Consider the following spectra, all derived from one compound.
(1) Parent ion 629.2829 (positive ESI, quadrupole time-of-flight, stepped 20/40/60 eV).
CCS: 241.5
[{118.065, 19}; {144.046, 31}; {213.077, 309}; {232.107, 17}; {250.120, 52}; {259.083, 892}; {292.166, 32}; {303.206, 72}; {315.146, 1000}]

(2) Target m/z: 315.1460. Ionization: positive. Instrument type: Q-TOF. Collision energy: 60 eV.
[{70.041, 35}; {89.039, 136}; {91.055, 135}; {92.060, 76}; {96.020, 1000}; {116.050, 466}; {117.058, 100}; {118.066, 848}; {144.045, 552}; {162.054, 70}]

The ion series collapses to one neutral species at 314.1378 from 629.2829 as [2M+H]+; 314.1387 from 315.1460 as [M+H]+.
Question: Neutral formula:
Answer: C16H18N4O3
Question: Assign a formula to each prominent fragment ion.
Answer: from the [M+H]+ precursor, 144.045 C9H6NO+, 118.066 C8H8N+, 116.050 C8H6N+, 96.020 C3H2N3O+, 89.039 C7H5+
Question: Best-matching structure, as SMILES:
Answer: CC(C)(C)n1cnc(C(=O)N2CC(C(=O)O)c3ccccc32)n1
